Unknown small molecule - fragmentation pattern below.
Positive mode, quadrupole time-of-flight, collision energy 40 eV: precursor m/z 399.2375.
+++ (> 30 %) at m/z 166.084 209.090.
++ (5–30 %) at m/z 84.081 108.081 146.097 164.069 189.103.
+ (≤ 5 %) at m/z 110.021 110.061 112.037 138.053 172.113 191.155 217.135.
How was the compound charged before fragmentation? [M+H]+. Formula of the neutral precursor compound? C20H29F3N4O. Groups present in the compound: tertiary amine; aniline nitrogen; urea; benzene ring; piperidine; trifluoromethyl. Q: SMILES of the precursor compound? CN(c1ccccc1)C1CCN(C(=O)NC2CCN(CC(F)(F)F)CC2)CC1.
